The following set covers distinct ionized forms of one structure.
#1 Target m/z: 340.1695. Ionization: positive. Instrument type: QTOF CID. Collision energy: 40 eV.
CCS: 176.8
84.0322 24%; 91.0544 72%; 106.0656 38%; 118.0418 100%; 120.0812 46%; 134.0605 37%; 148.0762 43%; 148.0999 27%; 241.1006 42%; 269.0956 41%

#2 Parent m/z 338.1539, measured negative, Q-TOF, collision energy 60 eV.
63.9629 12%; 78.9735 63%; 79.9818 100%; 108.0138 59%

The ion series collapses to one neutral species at 339.1622 from 340.1695 as [M+H]+, 339.1612 from 338.1539 as [M-H]-.
Formula	C16H25N3O3S
Fragments	from the [M+H]+ precursor, 269.0956 C12H17N2O3S+, 241.1006 C11H17N2O2S+, 148.0762 C9H10NO+, 120.0812 C8H10N+, 91.0544 C7H7+
Smiles	CCS(=O)(=O)NCCNC(=O)c1ccc(CN2CCCC2)cc1
